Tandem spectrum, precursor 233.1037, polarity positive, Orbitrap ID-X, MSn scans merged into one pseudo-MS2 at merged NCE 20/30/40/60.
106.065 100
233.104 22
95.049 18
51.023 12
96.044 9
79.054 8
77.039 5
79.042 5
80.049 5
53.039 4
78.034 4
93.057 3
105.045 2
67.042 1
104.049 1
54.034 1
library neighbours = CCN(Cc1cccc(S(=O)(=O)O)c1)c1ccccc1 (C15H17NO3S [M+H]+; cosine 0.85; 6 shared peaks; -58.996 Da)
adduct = [M+H]+
neutral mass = 232.0960
formula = C11H12N4O2
smiles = Cc1ncc([N+](=O)[O-])n1CCc1ccncc1
name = Panidazole
